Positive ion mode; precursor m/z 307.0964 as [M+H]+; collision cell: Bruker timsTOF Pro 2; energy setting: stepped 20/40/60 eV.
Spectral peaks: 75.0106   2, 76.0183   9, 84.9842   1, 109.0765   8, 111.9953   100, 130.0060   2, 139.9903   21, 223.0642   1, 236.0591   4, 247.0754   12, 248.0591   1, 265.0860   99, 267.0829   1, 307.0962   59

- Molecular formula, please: C14H15ClN4O2
- Translate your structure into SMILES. Cc1nc(C2CCCN(C(=O)c3ccc(Cl)cn3)C2)no1
- Proposed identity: 5-chloro-2-[3-(5-methyl-1,2,4-oxadiazol-3-yl)piperidine-1-carbonyl]pyridine
